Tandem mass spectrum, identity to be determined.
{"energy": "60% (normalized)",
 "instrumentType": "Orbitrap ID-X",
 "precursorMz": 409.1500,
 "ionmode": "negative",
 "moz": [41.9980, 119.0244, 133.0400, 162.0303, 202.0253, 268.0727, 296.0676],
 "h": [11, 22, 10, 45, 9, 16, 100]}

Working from [M-H]-: M = 409.1500 + 1.0073 = 410.1573 Da.
The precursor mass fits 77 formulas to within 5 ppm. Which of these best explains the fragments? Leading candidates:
C15H31N4O3PS2 -0.6 ppm, 75%
C14H25ClF2N8S -1.6 ppm, 74%
C12H29F2N4O5PS +2.1 ppm, 60%
C21H22N4O5 -4.3 ppm, 100%
C21H22N4O5 explains the most fragment signal, so it is taken as the formula (-4.3 ppm, 13 rings plus double bonds).
Fragment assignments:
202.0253 C9H4N3O3-, loss of C12H17NO2
162.0303 C7H4N3O2-, loss of C14H17NO3
41.9980 CNO-, loss of C20H21N3O4; cyanate
Formula C21H22N4O5 - structure CC(C)(C)NC(=O)Cn1c(=O)n(Cc2ccc3c(c2)OCO3)c(=O)c2ncccc21.
